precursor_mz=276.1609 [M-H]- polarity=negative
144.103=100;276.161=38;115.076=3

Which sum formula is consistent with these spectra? C16H23NO3
Label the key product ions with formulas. 144.103 C7H14NO2-
Top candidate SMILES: c1cc(C)ccc1CC(=O)NCC(CC)(CC)C(=O)O
Instrument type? Bruker timsTOF Pro 2
Collision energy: stepped 20/40/60 eV
CCS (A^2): 172.5
